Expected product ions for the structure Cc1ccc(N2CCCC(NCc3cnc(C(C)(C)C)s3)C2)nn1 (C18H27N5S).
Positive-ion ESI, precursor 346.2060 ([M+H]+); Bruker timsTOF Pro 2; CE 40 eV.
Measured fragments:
[
154.0692 (100%) "C8H12NS+"
137.0426 (48%) "C8H9S+"
120.0814 (36%)
176.1187 (33%) "C10H14N3+"
96.0812 (20%) "C6H10N+"
122.0713 (8%) "C6H8N3+"
139.0432 (7%)
148.0873 (6%) "C8H10N3+"
156.0661 (5%)
93.0700 (4%)
127.0573 (4%)
191.1288 (3%) "C10H15N4+"
174.1029 (3%) "C10H12N3+"
97.0107 (2%)
113.0424 (2%)
91.0547 (2%)
]
Ion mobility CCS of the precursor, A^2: 183.6
